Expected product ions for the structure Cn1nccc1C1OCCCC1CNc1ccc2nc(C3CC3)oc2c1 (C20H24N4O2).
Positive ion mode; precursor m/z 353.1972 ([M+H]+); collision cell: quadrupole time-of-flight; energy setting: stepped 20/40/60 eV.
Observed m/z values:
LOW ABUNDANCE: [120.045, 95.061, 174.079, 160.073, 121.077]
LESS ABUNDANT: [353.198, 159.065, 92.050]
ABUNDANT: [187.087, 167.118]
CCS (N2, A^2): 188.2
